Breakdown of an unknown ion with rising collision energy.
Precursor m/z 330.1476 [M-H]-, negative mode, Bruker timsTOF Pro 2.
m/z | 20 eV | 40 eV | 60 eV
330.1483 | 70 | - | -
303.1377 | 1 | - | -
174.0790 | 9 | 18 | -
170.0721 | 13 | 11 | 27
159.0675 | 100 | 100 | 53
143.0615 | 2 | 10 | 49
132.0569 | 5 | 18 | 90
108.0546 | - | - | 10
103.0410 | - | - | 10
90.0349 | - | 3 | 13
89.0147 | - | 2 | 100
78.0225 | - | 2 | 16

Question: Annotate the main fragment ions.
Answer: 174.0790 C8H8N5-; 170.0721 C10H8N3-; 159.0675 C8H7N4-; 143.0615 C9H7N2-; 103.0410 C7H5N-
Question: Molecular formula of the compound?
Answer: C18H17N7
Question: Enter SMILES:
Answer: c1cc(-c2ccc(CNc3ccc4nnc(C5CC5)n4n3)cc2)[nH]n1
